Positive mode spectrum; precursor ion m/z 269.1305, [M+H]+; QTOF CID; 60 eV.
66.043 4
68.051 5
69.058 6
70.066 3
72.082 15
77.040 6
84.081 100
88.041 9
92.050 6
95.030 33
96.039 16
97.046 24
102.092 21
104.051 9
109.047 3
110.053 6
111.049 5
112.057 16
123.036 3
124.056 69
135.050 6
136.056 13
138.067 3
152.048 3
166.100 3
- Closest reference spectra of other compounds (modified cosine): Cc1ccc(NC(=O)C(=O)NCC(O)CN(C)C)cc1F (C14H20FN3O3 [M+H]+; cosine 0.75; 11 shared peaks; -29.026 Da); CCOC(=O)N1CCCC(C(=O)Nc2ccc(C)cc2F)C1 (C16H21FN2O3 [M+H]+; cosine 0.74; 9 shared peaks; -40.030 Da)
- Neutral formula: C13H17FN2O3
- List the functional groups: carboxylic acid, amide, secondary amine, benzene ring, aryl fluoride
- Report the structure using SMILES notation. CCCC(NCC(=O)Nc1cccc(F)c1)C(=O)O
- Library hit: 2-({[(3-fluorophenyl)carbamoyl]methyl}amino)pentanoic acid
